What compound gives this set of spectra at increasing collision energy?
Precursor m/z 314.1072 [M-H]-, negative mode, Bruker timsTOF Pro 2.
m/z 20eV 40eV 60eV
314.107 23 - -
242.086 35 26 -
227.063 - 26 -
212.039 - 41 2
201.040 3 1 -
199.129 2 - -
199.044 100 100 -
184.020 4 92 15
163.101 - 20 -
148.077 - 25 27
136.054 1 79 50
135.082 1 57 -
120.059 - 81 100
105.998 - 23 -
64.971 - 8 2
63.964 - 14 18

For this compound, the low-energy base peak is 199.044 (C9H11O3S-) and the high-energy base peak is 120.059 (C8H8O-).
1. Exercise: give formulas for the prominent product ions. 242.086 C11H16NO3S-, 227.063 C10H13NO3S-, 212.039 C9H10NO3S-, 199.044 C9H11O3S-, 135.082 C9H11O-, 120.059 C8H8O-, 105.998 C2H4NO2S-, 63.964 O2S-
2. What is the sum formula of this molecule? C14H21NO5S
3. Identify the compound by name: 2-(N-ethyl-4-methoxy-3,5-dimethylbenzenesulfonamido)propanoic acid
4. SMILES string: CCN(C(C)C(=O)O)S(=O)(=O)c1cc(C)c(OC)c(C)c1
